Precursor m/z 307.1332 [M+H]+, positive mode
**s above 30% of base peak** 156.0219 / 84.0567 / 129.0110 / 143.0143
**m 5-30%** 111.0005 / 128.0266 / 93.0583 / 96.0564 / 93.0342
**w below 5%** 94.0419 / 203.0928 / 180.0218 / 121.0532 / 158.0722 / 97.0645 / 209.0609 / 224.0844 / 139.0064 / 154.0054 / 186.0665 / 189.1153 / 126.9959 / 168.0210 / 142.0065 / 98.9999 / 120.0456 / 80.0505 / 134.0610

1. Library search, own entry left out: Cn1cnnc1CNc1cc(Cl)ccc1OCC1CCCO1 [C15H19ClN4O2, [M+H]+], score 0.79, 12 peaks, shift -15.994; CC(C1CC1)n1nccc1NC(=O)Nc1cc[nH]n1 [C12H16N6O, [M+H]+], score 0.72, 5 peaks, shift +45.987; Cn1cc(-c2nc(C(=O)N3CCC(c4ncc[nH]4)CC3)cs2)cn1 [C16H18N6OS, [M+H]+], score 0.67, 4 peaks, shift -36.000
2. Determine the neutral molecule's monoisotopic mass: 306.1247
3. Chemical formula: C15H19ClN4O
4. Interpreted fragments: 156.0219 C7H7ClNO+; 129.0110 C6H6ClO+; 128.0266 C6H7ClN+; 111.0005 C6H4Cl+; 84.0567 C3H6N3+
5. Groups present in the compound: aniline nitrogen, benzene ring, aryl chloride
6. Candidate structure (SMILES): Cn1ncnc1CNc1cc(Cl)ccc1OCC1CCC1
7. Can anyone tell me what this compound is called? 5-chloro-2-(cyclobutylmethoxy)-N-[(1-methyl-1H-1,2,4-triazol-5-yl)methyl]aniline
8. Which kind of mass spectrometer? Bruker timsTOF Pro 2
9. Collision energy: 40 eV
